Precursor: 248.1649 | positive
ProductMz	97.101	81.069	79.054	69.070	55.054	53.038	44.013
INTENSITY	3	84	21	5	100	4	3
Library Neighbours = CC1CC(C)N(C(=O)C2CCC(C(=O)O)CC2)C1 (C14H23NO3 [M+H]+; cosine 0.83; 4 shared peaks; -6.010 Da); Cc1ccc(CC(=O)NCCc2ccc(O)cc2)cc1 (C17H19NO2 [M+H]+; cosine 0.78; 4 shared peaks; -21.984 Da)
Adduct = [M+H-H2O]+
Formula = C15H23NO3
Smiles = CC1CCC(NC(=O)C2CC=CCC2C(=O)O)CC1
Instrument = Orbitrap ID-X
Collision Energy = NCE 60
